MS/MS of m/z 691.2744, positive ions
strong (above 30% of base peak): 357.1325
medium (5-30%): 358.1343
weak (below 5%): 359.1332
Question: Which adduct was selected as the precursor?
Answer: [2M+Na]+
Question: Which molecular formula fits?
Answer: C19H18N4O2
Question: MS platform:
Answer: Bruker timsTOF Pro 2
Question: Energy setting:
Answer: stepped 20/40/60 eV
Question: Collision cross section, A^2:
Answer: 263.1
